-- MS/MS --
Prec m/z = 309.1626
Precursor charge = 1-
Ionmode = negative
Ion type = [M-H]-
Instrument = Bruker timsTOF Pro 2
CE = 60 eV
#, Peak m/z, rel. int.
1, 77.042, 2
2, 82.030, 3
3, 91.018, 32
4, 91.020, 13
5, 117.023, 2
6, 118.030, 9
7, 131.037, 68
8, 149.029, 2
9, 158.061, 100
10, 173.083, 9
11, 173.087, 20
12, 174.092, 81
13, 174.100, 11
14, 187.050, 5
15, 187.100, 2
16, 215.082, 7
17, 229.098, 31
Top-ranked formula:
C16H23FN2O3
Structural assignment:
CCN(CCO)C(=O)c1ccc(NC(=O)CC(C)C)c(F)c1
